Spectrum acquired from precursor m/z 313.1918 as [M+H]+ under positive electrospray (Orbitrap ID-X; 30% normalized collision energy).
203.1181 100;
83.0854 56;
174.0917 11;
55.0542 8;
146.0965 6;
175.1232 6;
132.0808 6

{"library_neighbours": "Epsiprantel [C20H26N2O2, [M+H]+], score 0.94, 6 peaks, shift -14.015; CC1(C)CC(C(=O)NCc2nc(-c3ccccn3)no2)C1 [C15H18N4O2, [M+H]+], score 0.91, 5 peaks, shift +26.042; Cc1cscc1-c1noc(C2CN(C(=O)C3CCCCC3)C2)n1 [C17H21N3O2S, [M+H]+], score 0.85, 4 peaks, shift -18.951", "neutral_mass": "312.1838", "formula": "C19H24N2O2", "groups": "amide; lactam; benzene ring; piperazine", "name": "Praziquantel", "smiles": "O=C(C1CCCCC1)N1CC(=O)N2CCc3ccccc3C2C1"}
